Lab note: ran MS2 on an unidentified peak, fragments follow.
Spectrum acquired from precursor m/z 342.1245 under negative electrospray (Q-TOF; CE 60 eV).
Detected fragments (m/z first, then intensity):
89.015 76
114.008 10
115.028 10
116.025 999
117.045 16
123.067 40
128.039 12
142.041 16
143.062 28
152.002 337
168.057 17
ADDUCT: [M-H]-
PRECURSOR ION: C16H17ClN7-
FORMULA: C16H18ClN7
SMILES: CNc1cc(N2CCCC2CNc2ncc(C#N)cc2Cl)ncn1
